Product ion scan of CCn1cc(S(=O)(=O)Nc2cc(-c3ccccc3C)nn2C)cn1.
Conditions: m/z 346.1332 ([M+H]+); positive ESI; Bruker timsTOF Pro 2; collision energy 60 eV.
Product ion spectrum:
m/z 186.103 intensiteit 100 C11H12N3+;
m/z 118.066 intensiteit 55;
m/z 115.055 intensiteit 22;
m/z 159.092 intensiteit 22 C10H11N2+;
m/z 142.066 intensiteit 19 C10H8N+;
m/z 116.053 intensiteit 9;
m/z 130.066 intensiteit 9;
m/z 91.054 intensiteit 5 C7H7+;
m/z 69.045 intensiteit 4 C3H5N2+;
m/z 117.070 intensiteit 3;
m/z 172.087 intensiteit 3 C10H10N3+;
m/z 140.050 intensiteit 3 C10H6N+
CCS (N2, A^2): 183.9
